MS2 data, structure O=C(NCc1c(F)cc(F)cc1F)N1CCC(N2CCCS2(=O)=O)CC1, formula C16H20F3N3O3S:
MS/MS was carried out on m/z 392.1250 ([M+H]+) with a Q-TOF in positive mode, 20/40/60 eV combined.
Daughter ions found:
{84.081, 20%} [C5H10N+]
{139.086, 7%} [C7H11N2O+]
{145.026, 12%} [C7H4F3+]
{160.043, 11%} [C6H10NO2S+]
{203.049, 43%}
{205.101, 13%} [C8H17N2O2S+]
{231.080, 100%} [C9H15N2O3S+]
{392.125, 50%} [C16H21F3N3O3S+]
